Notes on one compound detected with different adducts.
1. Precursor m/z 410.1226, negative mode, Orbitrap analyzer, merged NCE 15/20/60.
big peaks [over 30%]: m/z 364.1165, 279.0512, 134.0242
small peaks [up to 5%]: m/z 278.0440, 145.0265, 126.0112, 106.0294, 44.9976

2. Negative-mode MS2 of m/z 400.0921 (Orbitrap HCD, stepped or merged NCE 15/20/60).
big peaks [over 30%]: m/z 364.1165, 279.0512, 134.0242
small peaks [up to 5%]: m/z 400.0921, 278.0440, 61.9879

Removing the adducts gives 365.1244 from 410.1226 as [M+HCOO]-; 365.1227 from 400.0921 as [M+Cl]-.
Best-fit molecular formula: C19H18F3NO3
Annotate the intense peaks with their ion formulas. from the [M+HCOO]- precursor, 364.1165 C19H17F3NO3-, 279.0512 C14H8F3NO2-, 134.0242 C7H4NO2-
Chemical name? N-[4-(tetrahydro-2-furanylmethoxy)phenyl]-3-(trifluoromethyl)benzamide
Structure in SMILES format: O=C(Nc1ccc(OCC2CCCO2)cc1)c1cccc(C(F)(F)F)c1
